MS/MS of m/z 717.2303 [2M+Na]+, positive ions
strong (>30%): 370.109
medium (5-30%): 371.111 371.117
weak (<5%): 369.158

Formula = C18H21NO4S
Fragments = 370.109 C18H21NNaO4S+
Rdbe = 9
Smiles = CCCS(=O)(=O)CC(=O)Nc1ccc(Oc2ccc(C)cc2)cc1
Name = N-[4-(4-methylphenoxy)phenyl]-2-(propane-1-sulfonyl)acetamide
Instrument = Bruker timsTOF Pro 2
Collision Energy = 20/40/60 eV combined
Ccs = 286.1
